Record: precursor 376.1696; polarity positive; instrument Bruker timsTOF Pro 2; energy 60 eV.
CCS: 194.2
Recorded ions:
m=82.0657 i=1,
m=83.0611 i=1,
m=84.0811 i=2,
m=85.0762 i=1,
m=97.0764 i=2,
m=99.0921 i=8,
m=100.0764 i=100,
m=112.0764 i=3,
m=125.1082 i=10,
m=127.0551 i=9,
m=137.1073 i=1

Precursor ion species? [M+H]+
Which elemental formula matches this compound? C19H25N3O3S
Exam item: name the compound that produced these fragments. N-methyl-4-[4-(naphthalene-2-sulfonyl)piperazin-1-yl]butanamide
Please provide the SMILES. CNC(=O)CCCN1CCN(S(=O)(=O)c2ccc3ccccc3c2)CC1
